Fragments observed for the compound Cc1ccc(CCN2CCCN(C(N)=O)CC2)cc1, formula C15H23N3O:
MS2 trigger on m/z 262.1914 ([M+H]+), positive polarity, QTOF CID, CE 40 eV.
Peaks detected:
219.1862 [80] [C14H23N2+]; 191.1547 [27] [C12H19N2+]; 148.1128 [30] [C10H14N+]; 119.0859 [999] [C9H11+]; 117.0704 [117] [C9H9+]; 103.0545 [26] [C8H7+]; 91.0548 [142] [C7H7+]
Ion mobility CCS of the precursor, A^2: 156.7
